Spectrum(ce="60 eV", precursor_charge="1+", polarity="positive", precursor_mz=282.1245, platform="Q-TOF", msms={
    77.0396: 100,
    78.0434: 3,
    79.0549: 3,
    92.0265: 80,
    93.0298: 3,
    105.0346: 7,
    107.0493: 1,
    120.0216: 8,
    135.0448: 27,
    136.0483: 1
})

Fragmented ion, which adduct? [M+H]+
Q: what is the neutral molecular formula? C16H15N3O2
Structure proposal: CCc1cccnc1-c1noc(-c2ccccc2OC)n1
